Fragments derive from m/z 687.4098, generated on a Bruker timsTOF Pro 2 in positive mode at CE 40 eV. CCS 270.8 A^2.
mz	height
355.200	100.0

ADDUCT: [2M+Na]+
FORMULA: C19H28N2O3
